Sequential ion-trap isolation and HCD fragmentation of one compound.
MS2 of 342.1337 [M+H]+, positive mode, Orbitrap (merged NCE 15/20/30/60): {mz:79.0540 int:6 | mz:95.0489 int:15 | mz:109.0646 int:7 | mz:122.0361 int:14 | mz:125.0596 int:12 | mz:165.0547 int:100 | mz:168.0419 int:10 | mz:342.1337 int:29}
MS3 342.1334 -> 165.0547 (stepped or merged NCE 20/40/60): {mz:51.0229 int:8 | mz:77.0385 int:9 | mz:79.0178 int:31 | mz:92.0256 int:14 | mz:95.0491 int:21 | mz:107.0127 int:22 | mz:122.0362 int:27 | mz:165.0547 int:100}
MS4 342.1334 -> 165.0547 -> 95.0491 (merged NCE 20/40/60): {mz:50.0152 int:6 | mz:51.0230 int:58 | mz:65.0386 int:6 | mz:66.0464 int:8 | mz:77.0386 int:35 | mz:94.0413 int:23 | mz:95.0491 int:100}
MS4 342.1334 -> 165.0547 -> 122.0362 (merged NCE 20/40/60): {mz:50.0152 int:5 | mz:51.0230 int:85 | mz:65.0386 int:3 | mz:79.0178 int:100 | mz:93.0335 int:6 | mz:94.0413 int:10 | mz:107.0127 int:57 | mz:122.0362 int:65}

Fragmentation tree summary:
C19H20NO5+ -(C10H11NO2)-> C9H9O3+ -(C3H2O2)-> C6H7O+
C19H20NO5+ -(C10H11NO2)-> C9H9O3+ -(C2H3O)-> C7H6O2+
- What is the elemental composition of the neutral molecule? C19H19NO5
- Compound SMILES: COc1ccc(OC)c(C(=O)N2CCc3c(cccc3C(=O)O)C2)c1
